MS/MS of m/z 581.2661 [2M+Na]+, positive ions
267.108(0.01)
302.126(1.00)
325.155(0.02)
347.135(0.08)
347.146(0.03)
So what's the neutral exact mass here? 279.1372
Which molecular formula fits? C17H17N3O
Instrument: Bruker timsTOF Pro 2
Collision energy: 20/40/60 eV combined
CCS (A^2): 236.0
